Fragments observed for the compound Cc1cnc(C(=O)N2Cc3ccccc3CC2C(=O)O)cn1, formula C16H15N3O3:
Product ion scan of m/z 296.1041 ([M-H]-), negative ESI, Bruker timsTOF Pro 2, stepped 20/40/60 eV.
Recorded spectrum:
93.045 / 10 "C5H5N2-"
121.040 / 7 "C6H5N2O-"
130.066 / 34 "C9H8N-"
148.051 / 13 "C7H6N3O-"
224.119 / 100 "C14H14N3-"
250.098 / 9 "C15H12N3O-"
252.114 / 51 "C15H14N3O-"
296.104 / 18 "C16H14N3O3-"
CCS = 173.8
